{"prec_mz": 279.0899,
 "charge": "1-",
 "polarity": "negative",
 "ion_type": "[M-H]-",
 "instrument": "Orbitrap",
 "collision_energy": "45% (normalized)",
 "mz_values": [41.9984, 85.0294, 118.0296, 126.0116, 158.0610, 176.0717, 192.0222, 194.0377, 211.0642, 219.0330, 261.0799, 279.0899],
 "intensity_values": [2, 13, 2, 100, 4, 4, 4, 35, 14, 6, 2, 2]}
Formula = C14H17ClN2O2
Smiles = CC(C)NC(=O)c1ccc(Cl)cc1NC(=O)C1CC1
